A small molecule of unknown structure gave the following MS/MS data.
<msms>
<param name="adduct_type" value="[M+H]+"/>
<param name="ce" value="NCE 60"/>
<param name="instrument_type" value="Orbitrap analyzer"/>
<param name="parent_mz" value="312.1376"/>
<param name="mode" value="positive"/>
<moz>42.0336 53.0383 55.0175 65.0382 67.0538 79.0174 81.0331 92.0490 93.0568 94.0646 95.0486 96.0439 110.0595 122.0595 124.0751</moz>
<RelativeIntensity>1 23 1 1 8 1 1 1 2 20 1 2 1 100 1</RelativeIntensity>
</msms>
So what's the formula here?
C14H21N3O3S
Write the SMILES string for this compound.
COc1ccc(CN2CCN(S(=O)(=O)C3CC3)CC2)cn1
Identify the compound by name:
1-(CYCLOPROPANESULFONYL)-4-[(6-METHOXYPYRIDIN-3-YL)METHYL]PIPERAZINE
